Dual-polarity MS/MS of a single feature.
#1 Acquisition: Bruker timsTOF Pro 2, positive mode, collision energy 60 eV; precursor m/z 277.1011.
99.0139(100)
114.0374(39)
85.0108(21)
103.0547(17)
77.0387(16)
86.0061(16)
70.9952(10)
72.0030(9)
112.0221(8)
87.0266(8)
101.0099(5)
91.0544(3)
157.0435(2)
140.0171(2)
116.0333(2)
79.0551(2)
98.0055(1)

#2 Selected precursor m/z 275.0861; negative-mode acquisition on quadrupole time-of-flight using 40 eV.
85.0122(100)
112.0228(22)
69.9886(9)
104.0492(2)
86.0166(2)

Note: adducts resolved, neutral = 276.0938 from 277.1011 as [M+H]+, 276.0934 from 275.0861 as [M-H]-.
- Identify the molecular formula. C14H16N2O2S
- What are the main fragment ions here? from the [M+H]+ precursor, 114.0374 C5H8NS+; 103.0547 C8H7+; 99.0139 C4H5NS+; 86.0061 C3H4NS+; 77.0387 C6H5+
- Elucidated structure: CCc1ncsc1C(=O)NC(CO)c1ccccc1
